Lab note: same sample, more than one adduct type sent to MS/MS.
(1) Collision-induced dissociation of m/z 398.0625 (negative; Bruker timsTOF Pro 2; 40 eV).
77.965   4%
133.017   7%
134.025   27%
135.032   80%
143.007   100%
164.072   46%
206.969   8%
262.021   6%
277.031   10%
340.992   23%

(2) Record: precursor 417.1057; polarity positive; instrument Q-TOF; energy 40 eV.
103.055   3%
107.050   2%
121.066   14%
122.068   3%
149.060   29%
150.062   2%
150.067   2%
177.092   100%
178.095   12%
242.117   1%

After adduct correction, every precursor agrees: 399.0698 from 398.0625 as [M-H]-; 399.0719 from 417.1057 as [M+NH4]+.
1. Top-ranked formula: C18H19ClFNO4S
2. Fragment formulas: from the [M+NH4]+ precursor, 177.092 C11H13O2+; 149.060 C9H9O2+
3. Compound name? 1-(4-chloro-3-fluorophenyl)-N-(6-ethoxy-3,4-dihydro-2H-1-benzopyran-4-yl)methanesulfonamide
4. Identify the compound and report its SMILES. CCOc1ccc2c(c1)C(NS(=O)(=O)Cc1ccc(Cl)c(F)c1)CCO2
